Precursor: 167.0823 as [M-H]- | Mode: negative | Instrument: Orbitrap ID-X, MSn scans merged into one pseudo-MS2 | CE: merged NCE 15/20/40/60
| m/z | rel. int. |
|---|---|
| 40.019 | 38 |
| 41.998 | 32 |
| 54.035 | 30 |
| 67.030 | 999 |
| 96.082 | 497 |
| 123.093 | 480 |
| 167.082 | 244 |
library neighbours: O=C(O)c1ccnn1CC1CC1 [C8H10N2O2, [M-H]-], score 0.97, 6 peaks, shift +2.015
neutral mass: 168.0899
formula: C8H12N2O2
precursor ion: C8H11N2O2-
name: 1-ISOBUTYL-1H-PYRAZOLE-5-CARBOXYLIC ACID
smiles: CC(C)Cn1nccc1C(=O)O
